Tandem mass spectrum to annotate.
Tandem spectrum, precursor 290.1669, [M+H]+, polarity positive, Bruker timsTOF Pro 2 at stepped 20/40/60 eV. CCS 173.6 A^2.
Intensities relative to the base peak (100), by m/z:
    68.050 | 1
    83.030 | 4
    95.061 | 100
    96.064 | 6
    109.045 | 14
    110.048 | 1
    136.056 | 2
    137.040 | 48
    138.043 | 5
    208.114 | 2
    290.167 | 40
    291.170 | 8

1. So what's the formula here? C16H20FN3O
2. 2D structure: n1(C)cc(CN(CCC)C(=O)c2cccc(C)c2F)cn1
